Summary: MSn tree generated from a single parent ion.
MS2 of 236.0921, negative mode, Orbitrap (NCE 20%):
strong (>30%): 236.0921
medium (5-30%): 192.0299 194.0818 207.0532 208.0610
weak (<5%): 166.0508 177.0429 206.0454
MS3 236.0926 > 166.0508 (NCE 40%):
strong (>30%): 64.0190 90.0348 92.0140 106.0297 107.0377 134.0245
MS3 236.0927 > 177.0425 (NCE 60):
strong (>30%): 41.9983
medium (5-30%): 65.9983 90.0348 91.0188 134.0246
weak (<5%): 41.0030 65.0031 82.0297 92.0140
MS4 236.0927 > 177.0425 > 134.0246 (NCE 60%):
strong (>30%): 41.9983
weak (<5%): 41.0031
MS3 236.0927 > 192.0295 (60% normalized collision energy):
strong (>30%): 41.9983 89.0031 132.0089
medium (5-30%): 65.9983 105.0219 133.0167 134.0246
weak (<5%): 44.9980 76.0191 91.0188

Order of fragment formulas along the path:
C12H14NO4- -(C4H6O)-> C8H8NO3-
C12H14NO4- -(C3H7O)-> C9H7NO3- -(C2H3O)-> C7H4NO2-
C12H14NO4- -(C3H8)-> C9H6NO4-
ADDUCT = [M-H]-
FORMULA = C12H15NO4
SMILES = CCOc1cc(NC(C)=O)ccc1C(=O)OC
NAME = Ethopabate
